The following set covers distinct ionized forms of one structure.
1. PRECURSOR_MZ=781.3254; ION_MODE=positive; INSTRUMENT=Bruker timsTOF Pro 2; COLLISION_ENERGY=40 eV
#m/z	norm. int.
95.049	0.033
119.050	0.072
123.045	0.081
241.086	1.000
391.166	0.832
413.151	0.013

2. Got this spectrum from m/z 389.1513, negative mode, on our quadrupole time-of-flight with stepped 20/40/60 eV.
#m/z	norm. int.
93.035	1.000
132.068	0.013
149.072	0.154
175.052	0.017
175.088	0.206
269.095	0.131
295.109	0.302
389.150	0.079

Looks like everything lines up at 390.1591 from 781.3254 as [2M+H]+; 390.1586 from 389.1513 as [M-H]- neutral.
1. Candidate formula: C23H22N2O4
2. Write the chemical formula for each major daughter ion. from the [M-H]- precursor, 295.109 C17H15N2O3-, 269.095 C15H13N2O3-, 149.072 C8H9N2O-, 93.035 C6H5O-
3. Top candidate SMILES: CC(=O)Nc1ccc(NC(=O)c2ccccc2OCCOc2ccccc2)cc1
